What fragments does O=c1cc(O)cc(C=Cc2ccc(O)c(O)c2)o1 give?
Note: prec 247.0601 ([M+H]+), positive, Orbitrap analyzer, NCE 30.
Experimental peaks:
Ion m/z|Abundance
247.0605|0.25
229.0500|0.11
219.0656|0.13
201.0549|0.38
187.0019|0.13
183.0444|0.18
173.0600|0.15
168.9913|0.13
163.0391|1.00
68.9971|0.19
